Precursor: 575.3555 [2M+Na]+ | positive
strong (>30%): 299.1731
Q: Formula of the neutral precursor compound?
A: C16H24N2O2
Q: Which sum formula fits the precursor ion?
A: C32H48N4NaO4+
Q: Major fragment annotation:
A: 299.1731 C16H24N2NaO2+
Q: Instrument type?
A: Bruker timsTOF Pro 2
Q: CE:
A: 40 eV
Q: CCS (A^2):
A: 259.3
